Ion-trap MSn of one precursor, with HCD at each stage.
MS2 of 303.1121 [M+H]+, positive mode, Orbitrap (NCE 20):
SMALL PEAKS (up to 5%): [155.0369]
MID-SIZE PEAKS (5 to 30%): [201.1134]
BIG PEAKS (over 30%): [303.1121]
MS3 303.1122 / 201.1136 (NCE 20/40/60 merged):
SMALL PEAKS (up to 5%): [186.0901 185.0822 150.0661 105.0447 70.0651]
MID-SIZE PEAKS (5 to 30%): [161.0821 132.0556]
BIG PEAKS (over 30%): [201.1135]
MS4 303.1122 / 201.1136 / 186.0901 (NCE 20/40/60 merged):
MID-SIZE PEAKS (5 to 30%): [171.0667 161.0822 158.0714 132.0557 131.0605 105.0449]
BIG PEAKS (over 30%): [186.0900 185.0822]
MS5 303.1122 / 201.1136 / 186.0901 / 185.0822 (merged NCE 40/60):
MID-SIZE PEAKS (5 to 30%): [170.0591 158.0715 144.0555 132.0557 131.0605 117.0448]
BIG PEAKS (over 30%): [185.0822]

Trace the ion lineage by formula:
C14H16ClN6+, minus C3H3ClN2 gives C11H13N4+, minus CH3 gives C10H10N4+, minus H gives C10H9N4+
FORMULA: C14H15ClN6
SMILES: Cn1ccc2c(N3CC(Cn4cc(Cl)cn4)C3)ncnc21
